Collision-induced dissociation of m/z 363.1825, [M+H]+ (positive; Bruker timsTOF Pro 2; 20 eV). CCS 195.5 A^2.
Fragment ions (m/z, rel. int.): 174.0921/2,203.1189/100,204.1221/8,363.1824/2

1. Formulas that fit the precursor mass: C10H27FN6O5S (+1.3 ppm), C21H22N4O2 (+2.6 ppm), C21H30OS2 (+3.9 ppm), C9H28FN8O2PS (-7.0 ppm); 65 CHNOPSFCl formulas within 10 ppm
2. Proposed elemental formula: C21H22N4O2
3. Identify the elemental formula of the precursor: C21H23N4O2+
4. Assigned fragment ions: 203.1189 C12H15N2O+
5. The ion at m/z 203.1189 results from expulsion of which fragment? C9H8N2O
6. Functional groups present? amide; tertiary amine; benzene ring
7. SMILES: CC(=O)Nc1cccc2c1CCN(Cc1nc(-c3cccc(C)c3)no1)C2
8. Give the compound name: N-(2-{[3-(3-methylphenyl)-1,2,4-oxadiazol-5-yl]methyl}-1,2,3,4-tetrahydroisoquinolin-5-yl)acetamide
